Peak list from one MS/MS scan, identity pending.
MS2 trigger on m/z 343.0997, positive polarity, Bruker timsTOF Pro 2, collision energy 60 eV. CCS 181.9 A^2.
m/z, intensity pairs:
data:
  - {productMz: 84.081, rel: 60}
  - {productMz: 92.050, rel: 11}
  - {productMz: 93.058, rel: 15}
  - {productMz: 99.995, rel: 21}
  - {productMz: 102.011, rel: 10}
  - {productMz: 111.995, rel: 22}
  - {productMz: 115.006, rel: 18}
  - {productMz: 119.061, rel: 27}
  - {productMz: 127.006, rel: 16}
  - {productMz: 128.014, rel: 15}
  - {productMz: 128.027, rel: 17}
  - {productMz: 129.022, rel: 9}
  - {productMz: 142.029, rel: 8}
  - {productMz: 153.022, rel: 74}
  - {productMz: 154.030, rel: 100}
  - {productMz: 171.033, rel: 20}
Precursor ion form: [M+H]+. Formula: C14H19ClN4O2S. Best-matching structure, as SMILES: CC(CC#N)NS(=O)(=O)c1cnc(N2CCCCC2)c(Cl)c1. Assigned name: 5-chloro-N-(1-cyanopropan-2-yl)-6-(piperidin-1-yl)pyridine-3-sulfonamide.
